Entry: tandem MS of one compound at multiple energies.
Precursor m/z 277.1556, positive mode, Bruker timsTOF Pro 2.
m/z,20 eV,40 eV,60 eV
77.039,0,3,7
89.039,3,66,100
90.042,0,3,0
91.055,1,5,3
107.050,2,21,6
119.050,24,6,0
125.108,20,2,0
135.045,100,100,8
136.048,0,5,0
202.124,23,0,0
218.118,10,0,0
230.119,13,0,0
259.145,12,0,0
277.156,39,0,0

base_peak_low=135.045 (C8H7O2+); base_peak_high=89.039 (C7H5+)
1. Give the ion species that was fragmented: [M+H]+
2. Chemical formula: C15H20N2O3
3. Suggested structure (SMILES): CNC(=O)C1(C)CCN(C(=O)c2cccc(CO)c2)C1
